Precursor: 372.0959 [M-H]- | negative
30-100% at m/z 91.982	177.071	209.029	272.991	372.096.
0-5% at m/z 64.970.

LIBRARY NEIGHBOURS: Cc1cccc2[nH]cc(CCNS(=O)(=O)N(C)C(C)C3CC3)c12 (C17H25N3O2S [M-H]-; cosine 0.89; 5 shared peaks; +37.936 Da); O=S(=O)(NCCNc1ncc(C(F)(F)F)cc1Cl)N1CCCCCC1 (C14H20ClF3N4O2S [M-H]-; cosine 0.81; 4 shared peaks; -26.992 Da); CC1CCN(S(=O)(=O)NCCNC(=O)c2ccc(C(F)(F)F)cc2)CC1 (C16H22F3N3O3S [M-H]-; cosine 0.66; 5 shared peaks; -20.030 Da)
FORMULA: C16H21ClFN3O2S
SMILES: c1[nH]c2cc(F)c(Cl)cc2c1CCNS(=O)(=O)N1CCCCCC1
NAME: N-[2-(5-chloro-6-fluoro-1H-indol-3-yl)ethyl]azepane-1-sulfonamide
INSTRUMENT: Bruker timsTOF Pro 2
COLLISION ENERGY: 20 eV
CCS: 174.6
